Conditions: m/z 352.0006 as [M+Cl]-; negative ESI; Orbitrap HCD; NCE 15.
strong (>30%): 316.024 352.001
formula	C13H16ClNO2S2
smiles	O=C(NCC1(O)CSCCSC1)c1cccc(Cl)c1
name	3-Chloro-N-[(6-hydroxy-1,4-dithiepan-6-yl)methyl]benzamide
